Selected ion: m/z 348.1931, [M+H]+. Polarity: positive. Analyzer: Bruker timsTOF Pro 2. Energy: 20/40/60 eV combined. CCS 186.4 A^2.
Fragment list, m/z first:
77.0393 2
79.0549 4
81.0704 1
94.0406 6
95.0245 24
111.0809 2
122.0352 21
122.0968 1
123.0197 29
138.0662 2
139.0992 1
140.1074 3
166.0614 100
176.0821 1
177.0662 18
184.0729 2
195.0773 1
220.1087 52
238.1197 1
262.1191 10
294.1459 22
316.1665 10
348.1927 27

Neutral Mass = 347.1845
Precursor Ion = C18H26N3O4+
Fragments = 220.1087 C11H14N3O2+, 166.0614 C7H8N3O2+, 123.0197 C5H3N2O2+
Formula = C18H25N3O4
Rdbe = 8
Groups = amide; methoxy; morpholine
Smiles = COC1CCC2OCCN(C(=O)c3cnc(OCC4CC4)cn3)C2C1
